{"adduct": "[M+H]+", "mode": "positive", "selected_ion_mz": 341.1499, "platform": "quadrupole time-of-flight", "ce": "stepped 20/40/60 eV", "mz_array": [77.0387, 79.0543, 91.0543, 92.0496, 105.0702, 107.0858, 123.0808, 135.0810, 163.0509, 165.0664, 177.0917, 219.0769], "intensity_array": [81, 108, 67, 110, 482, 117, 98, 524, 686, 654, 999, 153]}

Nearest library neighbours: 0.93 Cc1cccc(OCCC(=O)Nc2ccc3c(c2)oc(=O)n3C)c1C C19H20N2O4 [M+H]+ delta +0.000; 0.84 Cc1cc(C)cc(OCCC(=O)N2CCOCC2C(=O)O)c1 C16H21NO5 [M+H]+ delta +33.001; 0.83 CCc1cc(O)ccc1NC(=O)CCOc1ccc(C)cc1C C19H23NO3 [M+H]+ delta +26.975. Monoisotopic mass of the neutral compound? 340.1423. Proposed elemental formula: C19H20N2O4. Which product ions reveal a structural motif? 77.0387 = phenyl. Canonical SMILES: Cc1ccc(OCCC(=O)Nc2ccc3c(c2)oc(=O)n3C)cc1C.
